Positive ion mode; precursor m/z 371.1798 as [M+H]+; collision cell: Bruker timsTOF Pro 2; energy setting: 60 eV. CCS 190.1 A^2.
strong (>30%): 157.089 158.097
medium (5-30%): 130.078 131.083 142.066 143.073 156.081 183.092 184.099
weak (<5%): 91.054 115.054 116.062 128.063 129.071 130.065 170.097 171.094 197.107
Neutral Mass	370.1715
Precursor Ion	C21H27N2O2S+
Fragments	184.099 C12H12N2+, 183.092 C12H11N2+, 158.097 C11H12N+, 157.089 C11H11N+, 156.081 C11H10N+, 143.073 C10H9N+, 142.066 C10H8N+, 130.078 C10H10+
Formula	C21H26N2O2S
Rdbe	10
Groups	sulfonamide; benzene ring; pyridine
Smiles	Cc1ccc2ncc(CN3C4CC5CCC4(CS3(=O)=O)C5(C)C)cc2c1
